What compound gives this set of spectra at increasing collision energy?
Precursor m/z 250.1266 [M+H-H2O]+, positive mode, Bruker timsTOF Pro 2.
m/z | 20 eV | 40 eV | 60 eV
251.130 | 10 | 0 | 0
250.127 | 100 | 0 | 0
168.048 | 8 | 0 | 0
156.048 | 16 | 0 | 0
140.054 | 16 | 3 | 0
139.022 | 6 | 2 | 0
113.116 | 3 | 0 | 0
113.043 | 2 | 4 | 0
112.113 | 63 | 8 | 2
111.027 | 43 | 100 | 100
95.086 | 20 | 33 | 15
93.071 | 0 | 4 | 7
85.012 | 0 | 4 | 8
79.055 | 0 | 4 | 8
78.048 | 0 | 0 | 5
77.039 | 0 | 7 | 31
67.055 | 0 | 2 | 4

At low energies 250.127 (C14H20NOS+) dominates the spectrum; 111.027 (C6H7S+) does so at high energies.
Fragments: 156.048 C7H10NOS+, 140.054 C7H10NS+, 112.113 C7H14N+, 111.027 C6H7S+, 95.086 C7H11+
Formula: C14H21NO2S
Smiles: CC(C(=O)NCC1(O)CCCCC1)c1cccs1
